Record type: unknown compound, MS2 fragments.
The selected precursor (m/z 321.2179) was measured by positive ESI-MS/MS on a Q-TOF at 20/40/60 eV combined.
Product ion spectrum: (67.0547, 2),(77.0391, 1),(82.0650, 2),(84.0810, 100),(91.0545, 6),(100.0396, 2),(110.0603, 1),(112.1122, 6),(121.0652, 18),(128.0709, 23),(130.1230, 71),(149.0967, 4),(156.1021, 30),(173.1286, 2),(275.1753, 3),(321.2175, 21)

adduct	[M+H]+
precursor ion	C18H29N2O3+
fragments	156.1021 C8H14NO2+; 130.1230 C7H16NO+; 128.0709 C6H10NO2+; 121.0652 C8H9O+; 84.0810 C5H10N+
formula	C18H28N2O3
rdbe	6
groups	methoxy; urea; benzene ring; piperidine
smiles	CCOC1CCN(C(=O)NC(C)Cc2cccc(OC)c2)CC1
